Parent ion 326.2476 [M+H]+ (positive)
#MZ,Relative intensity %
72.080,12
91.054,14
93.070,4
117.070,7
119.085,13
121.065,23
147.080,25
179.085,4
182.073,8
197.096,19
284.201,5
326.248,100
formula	C22H31NO
fragments	197.096 C14H13O+, 147.080 C10H11O+, 121.065 C8H9O+, 119.085 C9H11+, 91.054 C7H7+
rdbe	8
class	Benzenoids > Benzene and substituted derivatives > Diphenylmethanes
name	tolterodine
smiles	Cc1ccc(O)c(C(CCN(C(C)C)C(C)C)c2ccccc2)c1
instrument	Orbitrap ID-X
collision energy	merged NCE 20/45/60
